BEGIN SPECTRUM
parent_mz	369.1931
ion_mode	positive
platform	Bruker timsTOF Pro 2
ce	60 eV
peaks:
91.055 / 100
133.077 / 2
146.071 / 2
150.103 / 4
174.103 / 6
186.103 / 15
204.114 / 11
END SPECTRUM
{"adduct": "[M+H]+", "formula": "C20H24N4O3", "smiles": "O=C(Nc1cc(C2CCOCC2)[nH]n1)C1CC(=O)N(Cc2ccccc2)C1", "name": "1-benzyl-N-[5-(oxan-4-yl)-1H-pyrazol-3-yl]-5-oxopyrrolidine-3-carboxamide"}
